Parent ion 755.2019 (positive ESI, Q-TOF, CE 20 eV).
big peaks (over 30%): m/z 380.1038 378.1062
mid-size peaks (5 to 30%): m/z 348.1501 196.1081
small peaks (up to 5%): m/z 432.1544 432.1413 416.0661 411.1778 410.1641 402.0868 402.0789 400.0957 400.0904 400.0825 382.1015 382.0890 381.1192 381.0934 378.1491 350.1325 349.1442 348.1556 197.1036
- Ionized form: [2M+H]+
- Deduce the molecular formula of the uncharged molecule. C18H20ClN3O2S
- How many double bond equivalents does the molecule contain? 10
- In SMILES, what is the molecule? Cc1c(CNC(=O)N2CCC3(CNC(=O)C3)C2)sc2ccc(Cl)cc12
